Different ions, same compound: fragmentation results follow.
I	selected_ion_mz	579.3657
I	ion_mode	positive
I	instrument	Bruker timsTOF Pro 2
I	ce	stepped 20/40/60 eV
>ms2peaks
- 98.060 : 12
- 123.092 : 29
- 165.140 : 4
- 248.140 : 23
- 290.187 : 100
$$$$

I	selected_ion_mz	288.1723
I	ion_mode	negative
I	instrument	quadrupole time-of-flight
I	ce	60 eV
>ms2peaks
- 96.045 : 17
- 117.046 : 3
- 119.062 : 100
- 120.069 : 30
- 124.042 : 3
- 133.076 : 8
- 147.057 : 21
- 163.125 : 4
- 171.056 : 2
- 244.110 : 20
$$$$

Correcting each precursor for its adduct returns 289.1792 from 579.3657 as [2M+H]+, 289.1796 from 288.1723 as [M-H]-.
- Composition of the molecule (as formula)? C16H23N3O2
- Annotate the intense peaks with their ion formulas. from the [2M+H]+ precursor, 290.187 C16H24N3O2+, 248.140 C13H18N3O2+, 165.140 C10H17N2+, 123.092 C7H11N2+, 98.060 C5H8NO+
- Please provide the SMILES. C1(=O)CCCC(C(=O)Nc2cccc(N(C)C(C)C)c2)N1
